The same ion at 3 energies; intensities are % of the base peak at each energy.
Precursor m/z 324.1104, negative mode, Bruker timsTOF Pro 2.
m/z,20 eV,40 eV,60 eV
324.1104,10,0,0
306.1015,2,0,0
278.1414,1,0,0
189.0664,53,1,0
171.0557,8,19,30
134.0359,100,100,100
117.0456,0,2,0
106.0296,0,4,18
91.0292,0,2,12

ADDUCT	[M-H]-
FORMULA	C16H15N5O3
SMILES	NC(=O)c1ccccc1NC(=O)CCn1nc2ccccn2c1=O
